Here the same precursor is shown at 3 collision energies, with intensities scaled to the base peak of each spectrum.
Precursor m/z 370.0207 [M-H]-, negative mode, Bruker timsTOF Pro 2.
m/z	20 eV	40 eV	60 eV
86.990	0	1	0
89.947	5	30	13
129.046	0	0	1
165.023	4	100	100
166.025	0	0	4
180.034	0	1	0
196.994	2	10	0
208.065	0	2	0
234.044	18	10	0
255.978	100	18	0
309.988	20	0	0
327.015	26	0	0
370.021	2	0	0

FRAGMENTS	327.015 C12H12ClN4OS2-; 309.988 C12H9ClN3OS2-; 255.978 C9H7ClN3S2-
FORMULA	C13H14ClN5O2S2
SMILES	Cc1ccc(Nc2nnc(SCCC(=O)NC(N)=O)s2)cc1Cl
